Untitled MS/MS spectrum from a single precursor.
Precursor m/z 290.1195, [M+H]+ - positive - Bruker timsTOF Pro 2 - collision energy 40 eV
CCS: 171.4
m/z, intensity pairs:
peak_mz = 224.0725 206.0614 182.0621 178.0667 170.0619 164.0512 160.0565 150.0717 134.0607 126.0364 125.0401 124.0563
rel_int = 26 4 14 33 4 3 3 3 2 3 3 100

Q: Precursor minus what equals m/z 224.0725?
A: C5H6
Q: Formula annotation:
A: C16H16FNO3
Q: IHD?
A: 9
Q: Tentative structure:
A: O=C(O)Cc1ccc(NC(=O)C2CC3C=CC2C3)cc1F
